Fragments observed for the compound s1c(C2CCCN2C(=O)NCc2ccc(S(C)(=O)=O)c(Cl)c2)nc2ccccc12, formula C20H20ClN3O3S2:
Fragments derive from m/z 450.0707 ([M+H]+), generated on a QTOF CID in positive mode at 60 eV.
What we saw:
Strong (>30%): 70.065 [C4H8N+] / 136.022 [C7H6NS+] / 188.053 [C11H10NS+]
Medium (5-30%): 149.030 [C8H7NS+] / 173.030 / 175.045 [C10H9NS+] / 186.037 [C11H8NS+] / 231.059 [C12H11N2OS+]
Weak (<5%): 109.010 [C6H5S+] / 155.073
CCS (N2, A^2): 191.9
